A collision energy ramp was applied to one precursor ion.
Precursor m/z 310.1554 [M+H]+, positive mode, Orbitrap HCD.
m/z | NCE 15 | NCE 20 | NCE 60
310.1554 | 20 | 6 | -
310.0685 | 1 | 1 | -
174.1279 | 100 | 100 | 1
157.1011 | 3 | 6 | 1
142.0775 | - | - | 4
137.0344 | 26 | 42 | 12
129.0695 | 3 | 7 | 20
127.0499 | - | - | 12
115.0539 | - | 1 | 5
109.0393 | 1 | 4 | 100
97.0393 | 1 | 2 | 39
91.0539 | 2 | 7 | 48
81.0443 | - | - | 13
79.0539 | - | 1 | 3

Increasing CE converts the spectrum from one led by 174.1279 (C12H16N+) to one led by 109.0393 (C5H5N2O+).
Formula	C18H19N3O2
Smiles	O=C(Cn1ncccc1=O)N1CC2(CC(c3ccccc3)C2)C1
